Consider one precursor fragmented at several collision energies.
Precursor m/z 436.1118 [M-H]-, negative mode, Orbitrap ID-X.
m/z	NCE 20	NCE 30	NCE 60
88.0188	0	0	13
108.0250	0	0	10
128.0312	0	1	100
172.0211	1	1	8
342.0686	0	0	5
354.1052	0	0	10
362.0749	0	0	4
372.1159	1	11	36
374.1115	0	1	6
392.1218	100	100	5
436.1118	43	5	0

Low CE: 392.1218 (C21H21ClF2NO2-) most intense. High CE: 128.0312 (C6H4F2N-) most intense.
{"fragments": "392.1218 C21H21ClF2NO2-; 372.1159 C21H20ClFNO2-; 128.0312 C6H4F2N-; 108.0250 C6H3FN-", "formula": "C22H22ClF2NO4", "class": "Anilides", "smiles": "N(C(=O)c1cc2c(c(Cl)c1O)C(C)(C)CCC2(C)C)c1cc(F)c(C(=O)O)c(F)c1"}
